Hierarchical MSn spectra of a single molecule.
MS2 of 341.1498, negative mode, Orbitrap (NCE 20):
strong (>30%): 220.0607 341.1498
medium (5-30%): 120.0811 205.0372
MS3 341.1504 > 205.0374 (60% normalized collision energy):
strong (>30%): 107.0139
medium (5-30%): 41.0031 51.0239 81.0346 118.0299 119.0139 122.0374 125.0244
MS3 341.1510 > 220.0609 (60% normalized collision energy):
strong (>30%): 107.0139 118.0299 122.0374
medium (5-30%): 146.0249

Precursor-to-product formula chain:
C19H21N2O4- -(C9H14N)-> C10H7NO4-
C19H21N2O4- -(C8H11N)-> C11H10NO4-
Adduct	[M-H]-
Formula	C19H22N2O4
Smiles	COc1ccc(C(=O)NCC(=O)Nc2cc(C)cc(C)c2)cc1OC
